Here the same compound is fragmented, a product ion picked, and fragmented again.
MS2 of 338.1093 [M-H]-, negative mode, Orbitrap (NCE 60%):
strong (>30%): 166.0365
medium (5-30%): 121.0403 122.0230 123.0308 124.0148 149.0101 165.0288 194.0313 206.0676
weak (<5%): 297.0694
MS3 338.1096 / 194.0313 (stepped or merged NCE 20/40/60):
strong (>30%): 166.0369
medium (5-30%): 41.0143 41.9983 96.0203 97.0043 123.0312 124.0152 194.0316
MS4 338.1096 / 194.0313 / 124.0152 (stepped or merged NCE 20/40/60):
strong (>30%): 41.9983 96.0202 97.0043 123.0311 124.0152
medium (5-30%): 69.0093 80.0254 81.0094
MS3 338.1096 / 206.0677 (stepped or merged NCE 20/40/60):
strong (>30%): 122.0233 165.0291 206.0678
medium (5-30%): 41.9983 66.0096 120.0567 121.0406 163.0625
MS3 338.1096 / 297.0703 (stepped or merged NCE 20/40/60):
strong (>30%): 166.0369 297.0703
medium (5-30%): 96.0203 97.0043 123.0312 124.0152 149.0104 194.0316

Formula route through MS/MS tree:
C13H16N5O6-, minus C7H12O3 gives C6H4N5O3-
C13H16N5O6-, minus C3H5 gives C10H11N5O6-
{"formula": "C13H17N5O6", "smiles": "c1(N)nc(=O)c2c([nH]1)n(C1OC(CO)C(O)C1O)c(=O)n2CC=C"}
